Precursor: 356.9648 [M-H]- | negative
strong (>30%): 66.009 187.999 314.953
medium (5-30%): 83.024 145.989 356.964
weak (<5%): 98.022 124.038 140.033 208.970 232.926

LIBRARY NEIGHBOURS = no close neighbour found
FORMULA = C11H11BrN4O3S
GROUPS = amide; sulfone; benzene ring; aryl bromide
SMILES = CC(=O)Nc1n[nH]c(S(=O)(=O)Cc2ccc(Br)cc2)n1
INSTRUMENT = Orbitrap ID-X
COLLISION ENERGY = NCE 30
